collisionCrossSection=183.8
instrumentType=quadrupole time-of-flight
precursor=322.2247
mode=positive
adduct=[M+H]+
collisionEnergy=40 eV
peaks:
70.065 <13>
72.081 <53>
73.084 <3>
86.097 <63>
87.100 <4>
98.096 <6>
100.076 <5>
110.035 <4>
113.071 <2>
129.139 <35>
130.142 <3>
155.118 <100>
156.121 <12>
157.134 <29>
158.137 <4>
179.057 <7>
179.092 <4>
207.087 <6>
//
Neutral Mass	321.2165
Precursor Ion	C16H28N5O2+
Fragments	179.057 C7H7N4O2+; 157.134 C8H17N2O+; 155.118 C8H15N2O+; 129.139 C7H17N2+; 98.096 C6H12N+; 86.097 C5H12N+; 72.081 C4H10N+; 70.065 C4H8N+
Formula	C16H27N5O2
Rdbe	6
Groups	lactam, urea, pyrazole
Smiles	CCCN1CCCN(C(=O)Nc2cnn(C(C)(C)C)c2)CC1=O
